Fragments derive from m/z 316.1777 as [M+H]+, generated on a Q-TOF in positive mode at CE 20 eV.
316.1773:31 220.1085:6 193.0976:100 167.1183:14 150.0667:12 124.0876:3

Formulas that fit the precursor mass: C10H27Cl2N7 (-0.2 ppm), C16H21N5O2 (+2.9 ppm), C11H21F4N5O (+7.0 ppm), C10H26ClN5O4 (+9.8 ppm); 24 CHNOPSFCl formulas within 10 ppm. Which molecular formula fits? C16H21N5O2. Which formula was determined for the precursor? C16H22N5O2+. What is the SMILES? CCn1ccnc1C1OCCC1C(=O)Nc1cc(C)c(C)nn1. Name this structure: (2R,3R)-N-(5,6-dimethylpyridazin-3-yl)-2-(1-ethyl-1H-imidazol-2-yl)oxolane-3-carboxamide.
